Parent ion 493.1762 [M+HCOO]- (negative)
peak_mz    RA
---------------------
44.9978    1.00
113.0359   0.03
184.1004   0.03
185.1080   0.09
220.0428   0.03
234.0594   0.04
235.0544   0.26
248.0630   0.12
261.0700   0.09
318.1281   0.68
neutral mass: 448.1780
formula: C21H28N4O5S
fragments: 318.1281 C16H20N3O2S-, 235.0544 C11H11N2O2S-, 44.9978 CHO2-
smiles: COC(=O)C(C)NC(=O)N1CCCN(C2=NS(=O)(=O)C(c3ccc(C)cc3)=C2C)CC1
name: METHYL N-({4-[4-METHYL-5-(4-METHYLPHENYL)-1,1-DIOXIDO-3-ISOTHIAZOLYL]-1,4-DIAZEPAN-1-YL}CARBONYL)ALANINATE
instrument: Orbitrap ID-X
collision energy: 60% (normalized)
